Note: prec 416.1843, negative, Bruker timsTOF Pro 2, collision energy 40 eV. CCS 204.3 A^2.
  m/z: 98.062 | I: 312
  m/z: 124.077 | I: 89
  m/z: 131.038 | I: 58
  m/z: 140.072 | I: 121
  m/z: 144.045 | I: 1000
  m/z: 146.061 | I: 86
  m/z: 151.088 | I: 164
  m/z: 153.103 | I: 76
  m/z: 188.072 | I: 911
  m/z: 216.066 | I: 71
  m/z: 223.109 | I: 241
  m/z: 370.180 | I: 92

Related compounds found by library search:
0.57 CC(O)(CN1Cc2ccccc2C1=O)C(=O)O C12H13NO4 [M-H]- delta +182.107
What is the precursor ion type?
[M+HCOO]-
Candidate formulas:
C16H31ClFNO5 (-3.7 ppm), C20H25N3O4 (+4.3 ppm), C17H29ClF3NO2 (+5.9 ppm), C10H29N9O2S2 (-6.6 ppm), C14H30FN3O5S (-7.9 ppm); 61 CHNOPSFCl formulas within 10 ppm
What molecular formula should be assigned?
C20H25N3O4
Connectivity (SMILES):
O=C1c2ccccc2CN1CC(C)(O)C(=O)N1CC(NC(=O)C2CCC2)C1
Annotated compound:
N-{1-[2-hydroxy-2-methyl-3-(1-oxo-2,3-dihydro-1H-isoindol-2-yl)propanoyl]azetidin-3-yl}cyclobutanecarboxamide
